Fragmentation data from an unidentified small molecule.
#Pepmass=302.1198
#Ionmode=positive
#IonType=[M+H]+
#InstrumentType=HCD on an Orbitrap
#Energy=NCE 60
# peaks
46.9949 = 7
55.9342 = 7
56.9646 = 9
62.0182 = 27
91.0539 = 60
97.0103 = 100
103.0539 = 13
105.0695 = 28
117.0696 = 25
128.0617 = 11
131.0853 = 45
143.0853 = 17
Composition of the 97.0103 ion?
C5H5S+
Predicted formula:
C17H19NO2S
Structure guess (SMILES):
O=C(NCc1ccsc1)C1(c2ccccc2)CCOCC1
